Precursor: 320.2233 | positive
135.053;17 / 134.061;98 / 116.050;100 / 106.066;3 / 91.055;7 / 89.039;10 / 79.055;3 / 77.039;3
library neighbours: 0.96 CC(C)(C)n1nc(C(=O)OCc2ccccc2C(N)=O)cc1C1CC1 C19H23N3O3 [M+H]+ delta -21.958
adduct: [M+H]+
formula: C19H29NO3
precursor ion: C19H30NO3+
fragments: 134.061 C8H8NO+, 116.050 C8H6N+, 106.066 C7H8N+, 91.055 C7H7+, 89.039 C7H5+, 79.055 C6H7+
rdbe: 6
smiles: CC(NC(=O)c1ccccc1COC1CCOCC1)C(C)(C)C
instrument: Bruker timsTOF Pro 2
collision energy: 60 eV
